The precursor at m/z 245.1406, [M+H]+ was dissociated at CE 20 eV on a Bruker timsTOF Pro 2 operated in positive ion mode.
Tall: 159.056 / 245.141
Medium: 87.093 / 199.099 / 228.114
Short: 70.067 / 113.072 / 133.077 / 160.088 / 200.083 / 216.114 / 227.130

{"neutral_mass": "244.1324", "precursor_ion": "C13H17N4O+", "fragments": "228.114 C13H14N3O+; 200.083 C11H10N3O+; 199.099 C11H11N4+; 159.056 C9H7N2O+; 87.093 C4H11N2+", "neutral_losses": "H3N (ammonia) to 228.114", "diagnostic_ions": "70.067 = pyrrolinium (proline/pyrrolidine immonium)", "formula": "C13H16N4O", "rdbe": "8", "groups": "amide, primary amine, benzene ring, pyrrolidine, pyrazole", "smiles": "Cc1ccc2[nH]nc(C(=O)N3CCC(N)C3)c2c1"}
